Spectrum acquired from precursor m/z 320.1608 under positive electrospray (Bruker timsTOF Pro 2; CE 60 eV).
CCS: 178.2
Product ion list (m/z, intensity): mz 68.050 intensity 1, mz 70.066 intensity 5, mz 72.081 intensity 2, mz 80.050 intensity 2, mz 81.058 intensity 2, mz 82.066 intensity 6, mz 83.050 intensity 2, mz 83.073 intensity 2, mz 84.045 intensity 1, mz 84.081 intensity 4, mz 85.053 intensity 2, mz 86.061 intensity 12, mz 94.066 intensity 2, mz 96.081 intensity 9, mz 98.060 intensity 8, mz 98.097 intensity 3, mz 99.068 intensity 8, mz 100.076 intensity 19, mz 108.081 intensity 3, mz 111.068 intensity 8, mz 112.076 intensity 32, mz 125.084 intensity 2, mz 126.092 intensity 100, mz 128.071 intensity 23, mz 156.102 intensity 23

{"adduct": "[M+H]+", "candidate_formulas": "C16H21N3O4 (+1.0 ppm), C9H21N9O2S (-1.2 ppm), C12H25F3NO3P (+3.5 ppm), C16H21F4NO (-7.5 ppm); 30 CHNOPSFCl formulas within 10 ppm", "formula": "C16H21N3O4", "smiles": "NC(=O)c1ccccc1NC(=O)CN1CCOC2COCCC21"}
